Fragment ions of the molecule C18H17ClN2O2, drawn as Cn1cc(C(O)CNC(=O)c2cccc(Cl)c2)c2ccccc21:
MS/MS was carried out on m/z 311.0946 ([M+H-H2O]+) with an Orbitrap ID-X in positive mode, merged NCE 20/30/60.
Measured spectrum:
91.0539 (5), 129.0099 (23), 138.9943 (100, C7H4ClO+), 139.0055 (26), 144.0807 (3, C10H10N+), 156.0806 (4, C11H10N+), 172.0994 (22, C11H12N2+), 174.0912 (11, C11H12NO+), 311.0943 (63, C18H16ClN2O+)
